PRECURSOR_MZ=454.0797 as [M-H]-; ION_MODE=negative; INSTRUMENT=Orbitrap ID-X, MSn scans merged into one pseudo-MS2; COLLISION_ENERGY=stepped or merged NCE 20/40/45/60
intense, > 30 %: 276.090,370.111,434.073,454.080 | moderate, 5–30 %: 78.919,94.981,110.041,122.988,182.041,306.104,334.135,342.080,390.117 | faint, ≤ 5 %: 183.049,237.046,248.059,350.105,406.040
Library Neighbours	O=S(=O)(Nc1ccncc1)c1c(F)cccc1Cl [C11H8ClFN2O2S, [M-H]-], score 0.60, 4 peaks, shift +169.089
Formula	C20H20ClF2N3O3S
Fragments	434.073 C20H18ClFN3O3S-, 406.040 C18H14ClFN3O3S-, 110.041 C6H5FN-
Neutral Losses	FH (hydrogen fluoride) to 434.073
Class	Benzene and substituted derivatives / Sulfanilides
Smiles	O=C(c1cc(S(=O)(=O)Nc2ccccc2F)c(F)cc1Cl)N1CCN2CCCC2C1
